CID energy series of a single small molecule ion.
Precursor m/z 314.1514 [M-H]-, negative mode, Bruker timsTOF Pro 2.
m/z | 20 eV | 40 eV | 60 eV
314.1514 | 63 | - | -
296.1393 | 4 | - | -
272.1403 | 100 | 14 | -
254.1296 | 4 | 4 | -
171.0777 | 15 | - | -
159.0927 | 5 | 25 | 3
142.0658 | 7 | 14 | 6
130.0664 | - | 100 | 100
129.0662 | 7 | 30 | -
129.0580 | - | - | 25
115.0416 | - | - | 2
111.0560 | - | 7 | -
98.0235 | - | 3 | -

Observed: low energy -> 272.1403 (C15H18N3O2-) base peak; high energy -> 130.0664 (C9H8N-) base peak.
FRAGMENTS	272.1403 C15H18N3O2-; 171.0777 C7H11N2O3-; 159.0927 C10H11N2-; 142.0658 C10H8N-; 130.0664 C9H8N-; 129.0662 C5H9N2O2-; 129.0580 C9H7N-
FORMULA	C17H21N3O3
SMILES	CC(=O)N1CC(O)CC1C(=O)NCCc1cc2ccccc2[nH]1
NAME	(2R,4S)-1-acetyl-4-hydroxy-N-[2-(1H-indol-2-yl)ethyl]pyrrolidine-2-carboxamide
